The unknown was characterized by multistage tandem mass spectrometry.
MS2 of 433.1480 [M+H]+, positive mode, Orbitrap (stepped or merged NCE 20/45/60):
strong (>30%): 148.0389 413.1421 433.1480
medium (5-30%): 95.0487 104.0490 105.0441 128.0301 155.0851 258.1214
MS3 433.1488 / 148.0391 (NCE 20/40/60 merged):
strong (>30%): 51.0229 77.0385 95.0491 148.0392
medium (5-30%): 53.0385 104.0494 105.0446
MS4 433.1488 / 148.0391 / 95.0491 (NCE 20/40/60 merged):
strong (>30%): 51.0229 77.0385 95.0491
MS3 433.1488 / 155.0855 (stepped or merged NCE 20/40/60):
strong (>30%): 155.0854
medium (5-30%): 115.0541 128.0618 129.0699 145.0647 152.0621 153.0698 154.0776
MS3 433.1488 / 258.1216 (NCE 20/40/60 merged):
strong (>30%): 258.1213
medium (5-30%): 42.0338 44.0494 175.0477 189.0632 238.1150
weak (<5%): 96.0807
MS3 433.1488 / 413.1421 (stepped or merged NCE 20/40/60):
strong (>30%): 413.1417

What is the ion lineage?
C21H20F3N4O3+, minus C13H14F3N3O gives C8H6NO2+
C21H20F3N4O3+, minus C9H5NO3 gives C12H15F3N3+
C21H20F3N4O3+, minus FH gives C21H19F2N4O3+
Formula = C21H19F3N4O3
Smiles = O=C(Cn1c(=O)oc2ccccc21)N1CC2CN(c3ccc(C(F)(F)F)cn3)CC2C1
